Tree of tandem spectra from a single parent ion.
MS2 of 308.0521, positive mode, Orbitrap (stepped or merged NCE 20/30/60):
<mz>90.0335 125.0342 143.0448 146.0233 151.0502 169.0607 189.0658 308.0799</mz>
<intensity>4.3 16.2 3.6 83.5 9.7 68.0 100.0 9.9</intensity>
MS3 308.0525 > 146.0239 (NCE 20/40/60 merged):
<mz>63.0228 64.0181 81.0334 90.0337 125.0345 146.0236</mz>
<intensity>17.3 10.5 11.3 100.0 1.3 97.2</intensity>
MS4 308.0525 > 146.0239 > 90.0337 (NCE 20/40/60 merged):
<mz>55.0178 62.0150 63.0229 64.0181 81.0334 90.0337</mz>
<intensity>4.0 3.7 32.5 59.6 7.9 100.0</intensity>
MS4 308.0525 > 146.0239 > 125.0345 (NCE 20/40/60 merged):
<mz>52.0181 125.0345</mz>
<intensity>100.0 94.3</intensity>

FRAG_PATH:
C13H14N3O2S2+ -(C5H10N2S2)-> C8H4NO2+ -(C2O2)-> C6H4N+
Adduct	[M+H]+
Formula	C13H13N3O2S2
Smiles	O=c1[nH]c2ccccc2c(=O)n1CCSC1=NCCS1
